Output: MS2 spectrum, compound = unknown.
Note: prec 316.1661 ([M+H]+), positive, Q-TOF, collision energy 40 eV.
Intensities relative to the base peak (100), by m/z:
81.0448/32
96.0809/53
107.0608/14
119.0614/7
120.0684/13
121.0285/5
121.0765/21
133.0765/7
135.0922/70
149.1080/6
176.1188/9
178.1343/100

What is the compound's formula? C17H21N3O3. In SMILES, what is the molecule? O=C(O)c1ccccc1OCCN1CCCC(c2ccn[nH]2)C1.
